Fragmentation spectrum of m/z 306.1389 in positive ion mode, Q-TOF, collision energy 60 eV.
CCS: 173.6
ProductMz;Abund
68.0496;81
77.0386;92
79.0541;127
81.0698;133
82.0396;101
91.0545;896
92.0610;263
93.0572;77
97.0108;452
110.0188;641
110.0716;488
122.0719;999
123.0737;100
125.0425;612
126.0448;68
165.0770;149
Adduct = [M+H]+
Formula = C14H19N5OS
Smiles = CCc1ccc(CNC(=O)NCc2nnc3n2CCC3)s1
